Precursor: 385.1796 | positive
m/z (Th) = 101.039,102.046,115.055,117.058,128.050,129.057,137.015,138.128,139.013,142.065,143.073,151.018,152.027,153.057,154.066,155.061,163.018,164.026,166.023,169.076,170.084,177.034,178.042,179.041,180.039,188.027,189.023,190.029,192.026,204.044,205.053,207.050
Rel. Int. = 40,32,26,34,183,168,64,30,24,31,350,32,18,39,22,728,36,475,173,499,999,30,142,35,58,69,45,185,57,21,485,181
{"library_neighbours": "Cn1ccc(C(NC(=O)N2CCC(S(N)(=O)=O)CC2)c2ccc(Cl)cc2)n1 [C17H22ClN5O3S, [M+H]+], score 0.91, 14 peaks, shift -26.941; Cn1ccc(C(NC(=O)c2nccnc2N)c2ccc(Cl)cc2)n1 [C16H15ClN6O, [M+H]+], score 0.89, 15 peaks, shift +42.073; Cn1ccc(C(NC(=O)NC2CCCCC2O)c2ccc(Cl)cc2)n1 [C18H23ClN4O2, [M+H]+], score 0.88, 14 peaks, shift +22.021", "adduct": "[M+H]+", "candidate_formulas": "C21H25ClN4O (+1.7 ppm), C21H33ClS2 (+2.9 ppm), C15H26F2N2O7 (+3.9 ppm), C11H25FN8O4S (+5.1 ppm), C27H22F2 (+8.8 ppm); 89 CHNOPSFCl formulas within 10 ppm", "formula": "C21H25ClN4O", "precursor_ion": "C21H26ClN4O+", "groups": "urea; benzene ring; pyrrolidine; pyrazole; aryl chloride", "name": "N-[(4-chlorophenyl)(1-methyl-1H-pyrazol-3-yl)methyl]-4-azatricyclo[5.2.1.0,2,6]decane-4-carboxamide", "smiles": "Cn1ccc(C(NC(=O)N2CC3C4CCC(C4)C3C2)c2ccc(Cl)cc2)n1", "instrument": "Bruker timsTOF Pro 2", "collision_energy": "60 eV", "ccs": "195.7"}
